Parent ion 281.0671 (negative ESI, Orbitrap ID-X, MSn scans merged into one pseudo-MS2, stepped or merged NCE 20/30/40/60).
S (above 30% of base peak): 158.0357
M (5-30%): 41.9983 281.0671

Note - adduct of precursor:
[M-H]-
Molecular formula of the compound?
C14H10N4O3
Main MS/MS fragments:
158.0357 C8H4N3O-; 41.9983 CNO-
Q: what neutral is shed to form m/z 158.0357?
C6H5NO2
What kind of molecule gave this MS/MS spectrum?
Benzimidazoles
Groups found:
amide; nitro; benzene ring; imidazole
Inferred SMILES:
O=C(Nc1nc2ccccc2[nH]1)c1cccc([N+](=O)[O-])c1
